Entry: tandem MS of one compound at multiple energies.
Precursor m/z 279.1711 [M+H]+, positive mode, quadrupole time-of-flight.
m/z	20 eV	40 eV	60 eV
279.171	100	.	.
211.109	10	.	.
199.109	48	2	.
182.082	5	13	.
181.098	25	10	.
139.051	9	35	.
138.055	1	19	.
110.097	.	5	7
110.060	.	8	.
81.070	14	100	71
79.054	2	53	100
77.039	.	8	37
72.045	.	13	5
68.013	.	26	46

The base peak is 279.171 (C15H23N2O3+) when the collision energy is low and 79.054 (C6H7+) when it is high.
Question: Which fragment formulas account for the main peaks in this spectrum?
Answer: 199.109 C9H15N2O3+, 182.082 C9H12NO3+, 181.098 C9H13N2O2+, 139.051 C6H7N2O2+, 138.055 C7H8NO2+, 81.070 C6H9+, 79.054 C6H7+, 77.039 C6H5+
Question: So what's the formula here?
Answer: C15H22N2O3
Question: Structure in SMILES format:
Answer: CC(C)c1cc(C(=O)N2CCOC3(CCCC3)C2)on1
